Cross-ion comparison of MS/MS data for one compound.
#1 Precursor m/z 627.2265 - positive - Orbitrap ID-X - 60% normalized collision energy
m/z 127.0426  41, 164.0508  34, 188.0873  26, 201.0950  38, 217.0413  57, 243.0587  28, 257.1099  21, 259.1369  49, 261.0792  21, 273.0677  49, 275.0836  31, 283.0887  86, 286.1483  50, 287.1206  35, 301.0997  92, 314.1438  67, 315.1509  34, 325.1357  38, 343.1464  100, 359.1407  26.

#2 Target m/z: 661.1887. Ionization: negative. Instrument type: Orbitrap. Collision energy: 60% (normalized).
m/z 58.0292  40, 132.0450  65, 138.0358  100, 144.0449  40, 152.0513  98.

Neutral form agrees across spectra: 626.2192 from 627.2265 as [M+H]+; 626.2193 from 661.1887 as [M+Cl]-.
1. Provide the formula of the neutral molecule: C31H32F2N4O8
2. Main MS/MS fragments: from the [M+Cl]- precursor, 152.0513 C8H7FNO-; 138.0358 C7H5FNO-; 132.0450 C8H6NO-; 58.0292 C2H4NO-
3. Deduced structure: C1(CNC(C)=O)CN(c2ccc(OCC3(O)CCN(c4cc5c(cc4F)c(=O)c(C(=O)O)cn5C4CC4)CC3)c(F)c2)C(=O)O1
